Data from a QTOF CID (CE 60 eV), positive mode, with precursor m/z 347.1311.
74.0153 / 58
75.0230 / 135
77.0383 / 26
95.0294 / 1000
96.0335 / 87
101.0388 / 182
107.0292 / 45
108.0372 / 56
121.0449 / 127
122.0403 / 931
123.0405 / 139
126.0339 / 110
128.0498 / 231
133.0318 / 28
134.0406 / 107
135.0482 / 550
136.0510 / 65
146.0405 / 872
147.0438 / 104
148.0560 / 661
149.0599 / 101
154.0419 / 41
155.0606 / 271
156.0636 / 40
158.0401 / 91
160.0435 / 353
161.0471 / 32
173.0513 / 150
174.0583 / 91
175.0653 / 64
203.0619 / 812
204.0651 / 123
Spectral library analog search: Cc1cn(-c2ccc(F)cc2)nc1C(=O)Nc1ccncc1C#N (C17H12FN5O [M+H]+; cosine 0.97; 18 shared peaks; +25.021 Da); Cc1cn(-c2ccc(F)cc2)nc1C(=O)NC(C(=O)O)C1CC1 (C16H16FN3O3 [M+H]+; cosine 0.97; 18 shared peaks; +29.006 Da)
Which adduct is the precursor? [M+H]+
Formulas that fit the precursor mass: C11H18N6O7 (+0.4 ppm), C20H15FN4O (+2.4 ppm), C10H16F2N10S (-2.9 ppm); 80 CHNOPSFCl formulas within 10 ppm
What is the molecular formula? C20H15FN4O
Which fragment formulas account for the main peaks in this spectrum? 203.0619 C11H8FN2O+, 146.0405 C9H5FN+, 95.0294 C6H4F+
Assigned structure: Cc1cn(-c2ccc(F)cc2)nc1C(=O)N1CCc2ccc(C#N)cc21
